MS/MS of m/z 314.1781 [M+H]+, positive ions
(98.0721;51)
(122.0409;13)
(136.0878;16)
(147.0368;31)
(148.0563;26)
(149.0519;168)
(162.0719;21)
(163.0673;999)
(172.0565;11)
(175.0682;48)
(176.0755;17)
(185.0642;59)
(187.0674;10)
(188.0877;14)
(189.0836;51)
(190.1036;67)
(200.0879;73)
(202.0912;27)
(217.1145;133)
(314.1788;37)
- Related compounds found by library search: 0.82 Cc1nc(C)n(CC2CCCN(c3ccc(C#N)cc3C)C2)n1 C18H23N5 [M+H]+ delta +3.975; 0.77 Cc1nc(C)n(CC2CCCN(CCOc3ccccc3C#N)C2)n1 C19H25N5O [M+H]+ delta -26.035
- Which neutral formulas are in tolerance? C11H28ClN5OS (+1.6 ppm), C17H20FN5 (+1.8 ppm), C14H21F2N5O (-1.9 ppm), C12H23N7OS (+7.5 ppm); 25 CHNOPSFCl formulas within 10 ppm
- Formula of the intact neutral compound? C17H20FN5
- Major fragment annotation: 217.1145 C13H14FN2+, 200.0879 C13H11FN+, 190.1036 C12H13FN+, 189.0836 C11H10FN2+, 185.0642 C12H8FN+, 163.0673 C9H8FN2+, 149.0519 C8H6FN2+, 98.0721 C4H8N3+
- SMILES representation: Cc1nc(C)n(CC2CCCN(c3cccc(F)c3C#N)C2)n1
- Which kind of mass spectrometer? Bruker timsTOF Pro 2
- Collision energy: 40 eV
- Collision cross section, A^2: 170.1
